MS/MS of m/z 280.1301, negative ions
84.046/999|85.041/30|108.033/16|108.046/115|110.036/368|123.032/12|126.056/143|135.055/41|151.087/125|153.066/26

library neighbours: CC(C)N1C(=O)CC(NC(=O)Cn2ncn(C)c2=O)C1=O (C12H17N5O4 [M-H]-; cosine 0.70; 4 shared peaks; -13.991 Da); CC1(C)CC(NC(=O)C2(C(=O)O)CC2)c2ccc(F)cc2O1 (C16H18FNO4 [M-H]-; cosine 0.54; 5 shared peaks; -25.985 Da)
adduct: [M-H]-
candidate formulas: C11H21F2N3OS (+0.1 ppm), C13H19N3O4 (-0.6 ppm), C16H18F3N (-6.3 ppm), C11H16FN7O (-9.5 ppm); 17 CHNOPSFCl formulas within 10 ppm
formula: C13H19N3O4
precursor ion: C13H18N3O4-
fragments: 126.056 C6H8NO2-, 110.036 C4H4N3O-, 84.046 C4H6NO-
smiles: CC(NC(=O)C1(C(=O)O)CC1)c1nc(C(C)(C)C)no1
name: 1-{[1-(3-tert-butyl-1,2,4-oxadiazol-5-yl)ethyl]carbamoyl}cyclopropane-1-carboxylic acid
instrument: Bruker timsTOF Pro 2
collision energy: 40 eV
ccs: 175.9
